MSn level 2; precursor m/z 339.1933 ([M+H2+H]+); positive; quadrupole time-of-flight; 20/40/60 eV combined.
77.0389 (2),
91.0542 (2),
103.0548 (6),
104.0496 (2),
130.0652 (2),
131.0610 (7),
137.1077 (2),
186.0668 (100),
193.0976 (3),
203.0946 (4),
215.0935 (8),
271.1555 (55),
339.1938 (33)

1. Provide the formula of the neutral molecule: C18H20N6O
2. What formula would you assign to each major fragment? 271.1555 C15H19N4O+; 215.0935 C11H11N4O+; 186.0668 C10H8N3O+
3. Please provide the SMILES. Cc1cccc(-n2ncc(C(=O)N3CCCC(n4cccn4)C3)n2)c1
4. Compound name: 1-[2-(3-methylphenyl)-2H-1,2,3-triazole-4-carbonyl]-3-(1H-pyrazol-1-yl)piperidine
